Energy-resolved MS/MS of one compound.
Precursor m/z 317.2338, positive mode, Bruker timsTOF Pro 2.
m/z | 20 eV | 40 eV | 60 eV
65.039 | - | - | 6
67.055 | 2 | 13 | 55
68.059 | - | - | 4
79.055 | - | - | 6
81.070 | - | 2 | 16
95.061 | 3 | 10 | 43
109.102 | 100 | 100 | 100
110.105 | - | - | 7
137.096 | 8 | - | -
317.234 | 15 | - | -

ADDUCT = [M+H]+
FRAGMENTS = 109.102 C8H13+; 95.061 C5H7N2+; 81.070 C6H9+; 67.055 C5H7+
FORMULA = C18H28N4O
NAME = 1-[(1-methyl-1H-pyrazol-5-yl)methyl]-4-{2-methylbicyclo[2.2.1]heptane-2-carbonyl}piperazine
SMILES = Cn1nccc1CN1CCN(C(=O)C2(C)CC3CCC2C3)CC1
